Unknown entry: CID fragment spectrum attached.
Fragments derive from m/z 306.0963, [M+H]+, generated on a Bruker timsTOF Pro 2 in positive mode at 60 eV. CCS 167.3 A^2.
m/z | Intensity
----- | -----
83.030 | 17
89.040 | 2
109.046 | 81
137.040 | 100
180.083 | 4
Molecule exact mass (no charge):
305.0886
Propose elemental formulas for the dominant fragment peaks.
137.040 C8H6FO+, 109.046 C7H6F+
Molecular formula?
C16H16FNO2S
Rings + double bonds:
9
Structure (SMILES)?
Cc1ccc(F)c(C(=O)NCCS(=O)c2ccccc2)c1
